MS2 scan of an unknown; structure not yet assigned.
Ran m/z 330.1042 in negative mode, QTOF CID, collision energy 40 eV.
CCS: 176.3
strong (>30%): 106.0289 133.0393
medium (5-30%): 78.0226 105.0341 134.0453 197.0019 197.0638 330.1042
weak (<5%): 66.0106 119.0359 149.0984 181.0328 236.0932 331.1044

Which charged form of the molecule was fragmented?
[M-H]-
Proposed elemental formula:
C15H17N5O2S
Write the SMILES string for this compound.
c12ncccn1nc(NS(=O)(=O)c1ccccc1C(C)(C)C)n2
